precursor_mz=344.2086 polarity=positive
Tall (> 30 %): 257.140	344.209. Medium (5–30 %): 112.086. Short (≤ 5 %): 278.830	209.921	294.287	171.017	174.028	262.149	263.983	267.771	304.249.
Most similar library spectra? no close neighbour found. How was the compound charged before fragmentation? [M+H]+. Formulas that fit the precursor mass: C18H25N5O2 (+1.5 ppm), C14H30FNO7 (+2.0 ppm), C16H24F3N5 (+8.6 ppm); 29 CHNOPSFCl formulas within 10 ppm. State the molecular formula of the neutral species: C18H25N5O2. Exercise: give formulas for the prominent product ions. 257.140 C14H17N4O+; 112.086 C5H10N3+. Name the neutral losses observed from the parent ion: C4H9NO (morpholine) to 257.140. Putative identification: 3-(1-ethyl-1H-pyrazol-4-yl)-1-({4-[(morpholin-4-yl)methyl]phenyl}methyl)urea. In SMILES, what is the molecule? CCn1cc(NC(=O)NCc2ccc(CN3CCOCC3)cc2)cn1. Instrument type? Bruker timsTOF Pro 2. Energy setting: stepped 20/40/60 eV. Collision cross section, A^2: 205.8.
